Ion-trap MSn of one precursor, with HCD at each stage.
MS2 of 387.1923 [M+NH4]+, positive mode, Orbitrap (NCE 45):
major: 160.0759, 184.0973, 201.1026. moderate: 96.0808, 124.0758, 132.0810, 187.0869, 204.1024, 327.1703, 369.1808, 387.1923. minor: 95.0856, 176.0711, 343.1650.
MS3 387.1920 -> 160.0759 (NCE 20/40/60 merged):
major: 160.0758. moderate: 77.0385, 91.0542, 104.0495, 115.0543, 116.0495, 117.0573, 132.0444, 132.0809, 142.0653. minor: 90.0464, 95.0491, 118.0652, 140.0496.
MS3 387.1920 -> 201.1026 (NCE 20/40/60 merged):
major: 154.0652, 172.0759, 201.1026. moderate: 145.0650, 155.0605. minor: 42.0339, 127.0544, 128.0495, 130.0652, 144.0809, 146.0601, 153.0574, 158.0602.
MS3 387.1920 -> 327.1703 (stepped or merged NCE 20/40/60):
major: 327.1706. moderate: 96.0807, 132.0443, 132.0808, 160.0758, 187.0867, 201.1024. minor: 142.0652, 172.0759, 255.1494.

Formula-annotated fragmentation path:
C21H27N2O5+ -(C11H17NO4)-> C10H10NO+
C21H27N2O5+ -(C2H4O2)-> C19H23N2O3+
What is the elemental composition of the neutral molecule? C21H23NO5
Pathway, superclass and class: Alkaloids / Tyrosine alkaloids / Isoquinoline alkaloids
Structural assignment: COc1cc2c(cc1O)C1(OC)Cc3ccc4c(c3C1N(C)CC2)OCO4
Structure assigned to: Fumaritridine
